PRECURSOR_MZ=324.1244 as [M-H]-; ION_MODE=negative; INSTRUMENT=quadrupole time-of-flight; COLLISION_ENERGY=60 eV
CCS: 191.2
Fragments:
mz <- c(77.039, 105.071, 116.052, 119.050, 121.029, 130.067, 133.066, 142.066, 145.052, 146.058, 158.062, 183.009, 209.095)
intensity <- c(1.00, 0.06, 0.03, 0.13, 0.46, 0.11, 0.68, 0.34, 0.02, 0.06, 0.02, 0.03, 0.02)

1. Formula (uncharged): C19H19NO4
2. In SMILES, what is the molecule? CC1(c2ccccc2)CN(C(=O)c2cccc(C(=O)O)c2)CCO1
